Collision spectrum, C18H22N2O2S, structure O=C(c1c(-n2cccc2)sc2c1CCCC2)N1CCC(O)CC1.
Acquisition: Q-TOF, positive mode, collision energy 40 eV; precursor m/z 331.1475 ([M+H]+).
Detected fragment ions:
- big peaks (above 30% of base peak): 202.0690 [C12H12NS+],230.0639 [C13H12NOS+]
- mid-size peaks (5-30%): 168.0818,169.0893,203.0656 [C11H11N2S+]
- small peaks (below 5%): 135.0273 [C8H7S+],163.0224 [C9H7OS+],174.0384 [C10H8NS+],185.0429 [C12H9S+],187.0461 [C11H9NS+],201.0612 [C12H11NS+]
CCS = 175.6
